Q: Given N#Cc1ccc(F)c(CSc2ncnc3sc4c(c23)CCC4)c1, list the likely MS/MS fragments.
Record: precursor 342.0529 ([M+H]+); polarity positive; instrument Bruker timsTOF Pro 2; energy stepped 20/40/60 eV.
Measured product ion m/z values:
peak_mz,INTENSITY (%)
107.029,5
134.040,14
148.022,4
175.034,5
179.994,4
181.002,5
192.990,75
194.985,7
207.005,59
208.012,49
209.009,13
342.053,100
CCS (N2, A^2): 182.2
